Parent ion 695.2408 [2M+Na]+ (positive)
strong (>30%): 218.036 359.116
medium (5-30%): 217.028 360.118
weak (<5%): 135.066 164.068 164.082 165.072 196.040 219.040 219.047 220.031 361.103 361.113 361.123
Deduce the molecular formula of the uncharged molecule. C15H20N4O3S. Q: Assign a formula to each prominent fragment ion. 218.036 C8H9N3NaOS+. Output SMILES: CCn1c(SC(C)C(=O)N2CCOCC2)nnc1-c1ccco1. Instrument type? Bruker timsTOF Pro 2. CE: 60 eV. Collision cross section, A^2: 254.2.
